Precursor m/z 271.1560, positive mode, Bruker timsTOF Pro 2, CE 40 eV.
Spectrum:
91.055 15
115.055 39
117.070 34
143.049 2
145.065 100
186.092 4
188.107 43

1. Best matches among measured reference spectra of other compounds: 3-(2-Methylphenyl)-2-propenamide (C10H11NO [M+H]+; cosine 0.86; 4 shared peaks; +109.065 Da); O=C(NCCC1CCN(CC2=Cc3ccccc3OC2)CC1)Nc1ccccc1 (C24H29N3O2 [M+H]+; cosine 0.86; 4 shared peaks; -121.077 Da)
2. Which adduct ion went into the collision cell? [M+H]+
3. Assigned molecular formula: C15H18N4O
4. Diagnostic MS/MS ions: 91.055 = benzyl/tropylium
5. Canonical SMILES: Cc1nncn1CCNC(=O)c1cccc(C2CC2)c1
